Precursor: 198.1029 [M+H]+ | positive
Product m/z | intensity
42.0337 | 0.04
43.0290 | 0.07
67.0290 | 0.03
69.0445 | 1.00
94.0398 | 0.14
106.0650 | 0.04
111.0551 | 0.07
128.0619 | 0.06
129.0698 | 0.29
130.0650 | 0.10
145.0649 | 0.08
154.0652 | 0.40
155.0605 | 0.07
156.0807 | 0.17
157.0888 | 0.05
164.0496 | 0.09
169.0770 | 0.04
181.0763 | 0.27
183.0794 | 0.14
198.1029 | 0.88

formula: C12H11N3
fragments: 181.0763 C12H9N2+, 164.0496 C12H6N+, 94.0398 C4H4N3+
smiles: Nc1nccc(C=Cc2ccccc2)n1
instrument: Orbitrap ID-X
collision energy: NCE 45%
